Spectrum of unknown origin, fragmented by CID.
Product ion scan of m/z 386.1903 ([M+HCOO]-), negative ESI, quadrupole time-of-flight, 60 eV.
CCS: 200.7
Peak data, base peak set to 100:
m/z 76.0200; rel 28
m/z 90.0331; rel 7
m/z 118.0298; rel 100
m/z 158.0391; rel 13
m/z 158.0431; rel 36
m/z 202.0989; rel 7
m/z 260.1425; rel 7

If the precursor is [M+HCOO]-, then M = 386.1903 - 44.9982 = 341.1921 Da.
31 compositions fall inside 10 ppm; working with C17H25F2N3O2 (+1.8 ppm; RDBE 6).
Observed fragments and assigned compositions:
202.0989 C11H12N3O-, loss of C7H14F2O3
158.0431 C7H6F2NO-, loss of C11H20N2O3
118.0298 C7H4NO-, loss of C11H22F2N2O3
90.0331 C6H4N-, loss of C12H22F2N2O4
Substructures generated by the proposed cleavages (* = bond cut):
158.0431 *c1ccc(OCC(F)F)nc1
All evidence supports C17H25F2N3O2 with the connectivity CC1(C)CC(NC(=O)c2ccc(OCC(F)F)nc2)CC(C)(C)N1.
